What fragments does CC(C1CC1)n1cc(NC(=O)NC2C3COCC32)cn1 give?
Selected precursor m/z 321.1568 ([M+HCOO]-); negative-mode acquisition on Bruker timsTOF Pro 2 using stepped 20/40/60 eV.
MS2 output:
81.033[0.09]|150.104[0.13]|176.084[0.12]|194.095[0.03]|245.142[0.08]|275.152[1.00]
